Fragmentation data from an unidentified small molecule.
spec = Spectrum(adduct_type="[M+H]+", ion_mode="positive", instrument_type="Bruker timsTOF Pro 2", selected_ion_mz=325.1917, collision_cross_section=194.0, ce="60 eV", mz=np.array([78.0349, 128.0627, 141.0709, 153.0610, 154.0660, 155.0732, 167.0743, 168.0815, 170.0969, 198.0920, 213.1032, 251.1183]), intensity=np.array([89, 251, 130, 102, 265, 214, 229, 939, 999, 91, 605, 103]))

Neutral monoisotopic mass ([M+H]+): 325.1917 - 1.0073 = 324.1844 Da
Only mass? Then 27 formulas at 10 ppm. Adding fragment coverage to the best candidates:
C11H26FN6O2P +1.6 ppm, 84%
C20H24N2O2 +2.0 ppm, 97%
C10H22F2N8O2 +3.2 ppm, 95%
C13H21FN8O +6.7 ppm, 50%
C15H22F2N6 -9.2 ppm, 48%
Fragment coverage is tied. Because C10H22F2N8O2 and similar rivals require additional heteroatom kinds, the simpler C20H24N2O2 is chosen (+2.0 ppm; RDBE 10).
Key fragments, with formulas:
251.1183 C16H15N2O+, loss of C4H10O
213.1032 C13H13N2O+, loss of C7H12O
170.0969 C12H12N+, loss of C8H13NO2
168.0815 C12H10N+, loss of C8H15NO2
167.0743 C12H9N+, loss of C8H16NO2
155.0732 C11H9N+, loss of C9H16NO2
154.0660 C11H8N+, loss of C9H17NO2
This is N-(2,2-dimethyloxan-4-yl)-5-(4-methylphenyl)pyridine-3-carboxamide (C20H24N2O2): Cc1ccc(-c2cncc(C(=O)NC3CCOC(C)(C)C3)c2)cc1
